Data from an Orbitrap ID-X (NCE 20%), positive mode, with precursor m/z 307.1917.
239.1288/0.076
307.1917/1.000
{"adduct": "[M+H]+", "formula": "C19H22N4", "precursor_ion": "C19H23N4+", "groups": "benzene ring; pyrazole; pyrimidine", "name": "N-cyclopentyl-2,5-dimethyl-3-phenylpyrazolo[1,5-a]pyrimidin-7-amine", "smiles": "Cc1cc(NC2CCCC2)n2nc(C)c(-c3ccccc3)c2n1"}
